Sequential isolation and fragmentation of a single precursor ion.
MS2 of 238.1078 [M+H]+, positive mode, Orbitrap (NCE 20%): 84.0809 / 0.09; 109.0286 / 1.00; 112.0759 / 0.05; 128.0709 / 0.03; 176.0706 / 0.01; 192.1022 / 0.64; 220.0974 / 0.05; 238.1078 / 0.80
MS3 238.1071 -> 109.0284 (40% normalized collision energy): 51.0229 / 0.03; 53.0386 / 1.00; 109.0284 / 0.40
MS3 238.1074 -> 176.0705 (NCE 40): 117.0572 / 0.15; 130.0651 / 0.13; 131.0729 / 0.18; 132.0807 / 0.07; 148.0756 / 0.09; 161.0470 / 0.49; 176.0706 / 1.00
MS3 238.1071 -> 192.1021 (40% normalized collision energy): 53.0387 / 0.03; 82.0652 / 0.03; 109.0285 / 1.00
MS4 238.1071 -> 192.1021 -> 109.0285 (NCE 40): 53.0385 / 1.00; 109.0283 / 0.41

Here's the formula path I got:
C12H16NO4+ -(C6H11NO2)-> C6H5O2+
C12H16NO4+ -(C2H6O2)-> C10H10NO2+
C12H16NO4+ -(CH2O2)-> C11H14NO2+ -(C5H9N)-> C6H5O2+
Formula	C12H15NO4
Smiles	Cc1ccc(C(=O)N2CCC(C)(C(=O)O)C2)o1
